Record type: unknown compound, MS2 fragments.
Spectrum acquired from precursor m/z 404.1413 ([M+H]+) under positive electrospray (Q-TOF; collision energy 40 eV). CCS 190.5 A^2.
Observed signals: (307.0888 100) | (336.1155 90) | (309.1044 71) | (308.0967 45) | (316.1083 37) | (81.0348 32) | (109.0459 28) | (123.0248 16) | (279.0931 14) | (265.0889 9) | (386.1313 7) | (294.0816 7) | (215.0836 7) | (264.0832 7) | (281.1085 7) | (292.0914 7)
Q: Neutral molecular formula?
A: C23H18FN3O3
Q: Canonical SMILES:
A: c1cc(O)c(-c2n[nH]c3c2C(c2ccccc2F)N(Cc2ccco2)C3=O)cc1C
